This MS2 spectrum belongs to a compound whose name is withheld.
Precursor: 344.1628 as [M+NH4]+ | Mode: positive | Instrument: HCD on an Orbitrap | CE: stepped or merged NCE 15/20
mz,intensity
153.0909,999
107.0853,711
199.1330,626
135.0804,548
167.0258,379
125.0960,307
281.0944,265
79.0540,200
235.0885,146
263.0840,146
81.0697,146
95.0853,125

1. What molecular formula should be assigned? C17H23ClO4
2. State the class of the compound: Benzenoids > Phenol ethers
3. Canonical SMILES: CCOC(=O)C1(CCCCCCOc2ccc(Cl)cc2)CO1
4. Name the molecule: Etomoxir
